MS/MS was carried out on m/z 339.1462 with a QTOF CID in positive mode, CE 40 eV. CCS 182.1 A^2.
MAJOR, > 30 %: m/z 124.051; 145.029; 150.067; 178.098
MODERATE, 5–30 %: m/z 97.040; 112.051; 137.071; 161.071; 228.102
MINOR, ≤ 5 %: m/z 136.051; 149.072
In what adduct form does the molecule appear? [M+H]+. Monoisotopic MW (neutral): 338.1379. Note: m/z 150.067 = C7H8N3O+. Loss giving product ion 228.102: C4H5N3O. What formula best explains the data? C18H18N4O3. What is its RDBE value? 12. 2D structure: O=C(NC1CCCN(c2ncc[nH]c2=O)C1)c1cc2ccccc2o1.
